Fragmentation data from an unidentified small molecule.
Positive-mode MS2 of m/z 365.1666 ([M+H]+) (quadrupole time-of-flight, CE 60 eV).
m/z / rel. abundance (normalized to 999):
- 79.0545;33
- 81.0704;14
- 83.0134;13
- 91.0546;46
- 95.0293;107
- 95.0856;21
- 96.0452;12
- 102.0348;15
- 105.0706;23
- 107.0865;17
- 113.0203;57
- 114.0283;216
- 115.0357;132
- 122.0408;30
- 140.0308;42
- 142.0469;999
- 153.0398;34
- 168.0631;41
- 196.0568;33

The [M+H]+ assignment implies a neutral mass of 365.1666 - 1.0073 = 364.1593 Da.
Considering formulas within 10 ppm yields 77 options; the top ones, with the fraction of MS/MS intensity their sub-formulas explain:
C13H23F2N6O2P +1.4 ppm, 100%
C19H22F2N2O3 -1.4 ppm, 100%
C14H28N4O3S2 -2.6 ppm, 99%
C12H19F3N8O2 +2.8 ppm, 100%
On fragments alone C19H22F2N2O3 and C12H19F3N8O2 are a draw. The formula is C19H22F2N2O3 (-1.4 ppm, RDBE 9).
Fragment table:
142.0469 C7H6F2N+, loss of C12H17NO3
115.0357 C6H5F2+, loss of C13H18N2O3
114.0283 C6H4F2+, loss of C13H19N2O3
113.0203 C6H3F2+, loss of C13H20N2O3
95.0293 C6H4F+, loss of C13H19FN2O3
Substructure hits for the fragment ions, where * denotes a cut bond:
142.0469 *CN(*)c1cc(F)cc(F)c1
115.0357 *c1cc(F)cc(F)c1
114.0283 *c1cc(F)cc(F)c1
113.0203 *c1cc(F)cc(F)c1
The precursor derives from 1-(3,5-difluorophenyl)-4-[3-(oxan-4-yl)azetidine-1-carbonyl]pyrrolidin-2-one (C19H22F2N2O3), SMILES O=C(C1CC(=O)N(c2cc(F)cc(F)c2)C1)N1CC(C2CCOCC2)C1.
